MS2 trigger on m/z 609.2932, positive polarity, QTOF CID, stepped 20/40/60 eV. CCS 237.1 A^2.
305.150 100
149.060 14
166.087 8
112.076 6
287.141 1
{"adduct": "[2M+H]+", "neutral_mass": "304.1423", "formula": "C16H20N2O4", "precursor_ion": "C32H41N4O8+", "fragments": "305.150 C16H21N2O4+, 166.087 C9H12NO2+, 149.060 C9H9O2+", "rdbe": "8", "smiles": "O=C1CCCCC(C(=O)NCCc2ccc3c(c2)OCO3)N1"}
